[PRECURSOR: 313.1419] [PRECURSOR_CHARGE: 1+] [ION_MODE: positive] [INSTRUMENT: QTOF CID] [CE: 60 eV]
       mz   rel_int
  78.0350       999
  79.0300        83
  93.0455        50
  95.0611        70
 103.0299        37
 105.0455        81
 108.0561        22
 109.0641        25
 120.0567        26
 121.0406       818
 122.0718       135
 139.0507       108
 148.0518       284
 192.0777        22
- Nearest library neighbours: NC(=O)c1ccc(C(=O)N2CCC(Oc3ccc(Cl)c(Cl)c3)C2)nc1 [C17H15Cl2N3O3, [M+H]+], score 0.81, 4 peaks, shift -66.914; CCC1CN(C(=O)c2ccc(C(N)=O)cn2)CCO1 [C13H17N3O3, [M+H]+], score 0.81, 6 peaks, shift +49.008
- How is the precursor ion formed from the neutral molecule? [M+H]+
- Candidate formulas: C15H16N6O2 (+3.7 ppm), C7H17F5N6O2 (+4.2 ppm), C11H21FN2O7 (+4.3 ppm), C19H20O4 (-4.9 ppm); 39 CHNOPSFCl formulas within 10 ppm
- Write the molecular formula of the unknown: C15H16N6O2
- Predicted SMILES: NC(=O)c1ccc(C(=O)N2CCN(c3cnccn3)CC2)nc1
- Assigned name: 6-[4-(pyrazin-2-yl)piperazine-1-carbonyl]pyridine-3-carboxamide
